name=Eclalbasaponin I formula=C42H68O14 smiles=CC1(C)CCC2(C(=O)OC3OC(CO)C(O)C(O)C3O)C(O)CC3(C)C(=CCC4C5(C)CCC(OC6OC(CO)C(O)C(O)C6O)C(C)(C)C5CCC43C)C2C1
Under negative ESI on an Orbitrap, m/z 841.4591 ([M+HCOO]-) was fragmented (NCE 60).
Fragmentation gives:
# 质荷比, 相对强度, 归属
59.0132, 39, C2H3O2-
71.0132, 70, C3H3O2-
73.0287, 46, 
83.0132, 26, C4H3O2-
85.0288, 67, C4H5O2-
101.0237, 100, 
113.0237, 36, 
